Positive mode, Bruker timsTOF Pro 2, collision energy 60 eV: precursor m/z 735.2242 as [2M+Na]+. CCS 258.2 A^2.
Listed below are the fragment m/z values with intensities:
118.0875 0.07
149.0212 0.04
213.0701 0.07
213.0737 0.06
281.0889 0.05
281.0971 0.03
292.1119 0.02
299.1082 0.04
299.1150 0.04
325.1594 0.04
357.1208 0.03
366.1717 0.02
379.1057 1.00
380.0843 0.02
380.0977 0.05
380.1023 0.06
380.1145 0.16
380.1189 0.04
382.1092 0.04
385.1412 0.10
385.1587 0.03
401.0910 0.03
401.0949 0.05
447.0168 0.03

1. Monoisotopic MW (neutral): 356.1172
2. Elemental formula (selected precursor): C38H34F2N4NaO8+
3. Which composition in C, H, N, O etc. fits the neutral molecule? C19H17FN2O4
4. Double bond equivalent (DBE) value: 12
5. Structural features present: carboxylic acid; amide; lactam; benzene ring; aryl fluoride
6. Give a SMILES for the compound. CN(C(=O)c1ccc(C(=O)O)cc1)C1CCN(c2ccccc2F)C1=O
